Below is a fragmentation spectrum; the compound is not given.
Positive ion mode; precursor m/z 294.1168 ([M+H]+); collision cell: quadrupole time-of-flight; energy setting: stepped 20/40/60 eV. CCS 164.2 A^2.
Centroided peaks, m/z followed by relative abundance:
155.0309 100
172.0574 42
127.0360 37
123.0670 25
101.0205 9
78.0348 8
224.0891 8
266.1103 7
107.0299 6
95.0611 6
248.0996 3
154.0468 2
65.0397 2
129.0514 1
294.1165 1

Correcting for [M+H]+, the parent compound comes out at 294.1168 - 1.0073 = 293.1095 Da.
Of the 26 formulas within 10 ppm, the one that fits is C13H13F2N5O (+2.4 ppm, RDBE 9).
The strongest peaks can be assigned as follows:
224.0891 C12H12F2NO+, loss of CH2N4
172.0574 C8H8F2NO+, loss of C5H6N4
155.0309 C8H5F2O+, loss of C5H9N5
127.0360 C7H5F2+, loss of C6H9N5O
123.0670 C5H7N4+, loss of C8H7F2NO
Assign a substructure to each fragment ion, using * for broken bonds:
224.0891 *C(NC(=O)c1cc(F)c(C)cc1F)C1CC1
172.0574 *NC(=O)c1cc(F)c(C)cc1F
155.0309 *C(=O)c1cc(F)c(C)cc1F
127.0360 *c1cc(F)c(C)cc1F
Output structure Cc1cc(F)c(C(=O)NC(c2nn[nH]n2)C2CC2)cc1F, formula C13H13F2N5O.
